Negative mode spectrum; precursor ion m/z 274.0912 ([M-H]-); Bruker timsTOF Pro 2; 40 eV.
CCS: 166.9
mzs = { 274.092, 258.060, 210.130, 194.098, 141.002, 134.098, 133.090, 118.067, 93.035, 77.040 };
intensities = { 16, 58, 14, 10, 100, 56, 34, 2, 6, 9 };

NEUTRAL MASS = 275.0980
PRECURSOR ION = C15H16NO2S-
FRAGMENTS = 258.060 C14H12NO2S-; 141.002 C6H5O2S-; 134.098 C9H12N-
FORMULA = C15H17NO2S
RDBE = 8
GROUPS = aniline nitrogen, sulfonamide, benzene ring
SMILES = CC(C)c1ccc(NS(=O)(=O)c2ccccc2)cc1
